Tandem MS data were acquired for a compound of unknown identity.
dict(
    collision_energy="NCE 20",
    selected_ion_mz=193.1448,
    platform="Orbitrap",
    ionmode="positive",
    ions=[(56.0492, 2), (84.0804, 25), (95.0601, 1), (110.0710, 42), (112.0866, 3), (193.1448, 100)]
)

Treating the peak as [M+H]+ leaves a neutral of 193.1448 - 1.0073 = 192.1375 Da.
Only C10H16N4 fits within 5 ppm (+0.1 ppm, RDBE 5).
Major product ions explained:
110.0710 C5H8N3+, loss of C5H9N
84.0804 C5H10N+, loss of C5H7N3; tetrahydropyridinium (piperidine type)
Which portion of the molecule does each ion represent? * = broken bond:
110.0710 *Nc1cc(C)ncn1
84.0804 *C1CCNCC1
With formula C10H16N4, the structure that explains the spectrum is Cc1cc(NC2CCNCC2)ncn1.
